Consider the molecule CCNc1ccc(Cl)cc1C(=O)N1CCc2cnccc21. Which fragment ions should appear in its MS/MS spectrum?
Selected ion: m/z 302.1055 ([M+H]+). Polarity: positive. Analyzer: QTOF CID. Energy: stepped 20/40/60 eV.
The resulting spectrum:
# Intense (above 30% of base peak)
121.0764
# Moderate (5-30%)
182.0370,164.0264
# Faint (below 5%)
302.1057
